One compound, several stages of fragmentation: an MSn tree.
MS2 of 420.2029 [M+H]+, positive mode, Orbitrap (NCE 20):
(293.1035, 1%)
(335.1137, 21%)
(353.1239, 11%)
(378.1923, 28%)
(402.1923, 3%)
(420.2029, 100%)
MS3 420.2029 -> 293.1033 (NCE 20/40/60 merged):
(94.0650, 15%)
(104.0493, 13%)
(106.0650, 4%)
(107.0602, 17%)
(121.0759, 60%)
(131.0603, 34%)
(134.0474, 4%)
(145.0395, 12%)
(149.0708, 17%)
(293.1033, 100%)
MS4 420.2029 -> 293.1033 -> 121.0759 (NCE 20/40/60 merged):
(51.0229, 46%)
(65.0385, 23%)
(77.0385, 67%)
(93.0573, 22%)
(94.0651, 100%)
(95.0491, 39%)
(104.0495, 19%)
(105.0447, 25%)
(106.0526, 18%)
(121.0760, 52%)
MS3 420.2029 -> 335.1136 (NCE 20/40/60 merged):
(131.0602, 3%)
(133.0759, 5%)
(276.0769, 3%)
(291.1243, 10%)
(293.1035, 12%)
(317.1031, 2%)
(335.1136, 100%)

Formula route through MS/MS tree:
C23H26N5O3+ -(C7H13NO)-> C16H13N4O2+ -(C9H4N2O2)-> C7H9N2+
C23H26N5O3+ -(C5H11N)-> C18H15N4O3+
- Formula: C23H25N5O3
- In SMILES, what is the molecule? CC(=O)Nc1ccc(NC(=O)Cn2nc(C(=O)N3CCCCC3)c3ccccc32)cc1
- Chemical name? N-(4-ACETAMIDOPHENYL)-2-[3-(PIPERIDINE-1-CARBONYL)-1H-INDAZOL-1-YL]ACETAMIDE
